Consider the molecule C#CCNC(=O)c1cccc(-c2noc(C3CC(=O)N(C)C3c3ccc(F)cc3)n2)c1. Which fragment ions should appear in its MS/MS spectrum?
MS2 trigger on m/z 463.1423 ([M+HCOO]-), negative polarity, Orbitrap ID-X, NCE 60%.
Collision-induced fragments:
strong (>30%): 44.9977 260.0836 [C13H11FN3O2-]
medium (5-30%): 41.9981 [CNO-] 116.0375 [C7H4N2-] 122.0115 183.0428 196.0509 [C11H6N3O-] 198.0667 [C11H8N3O-]
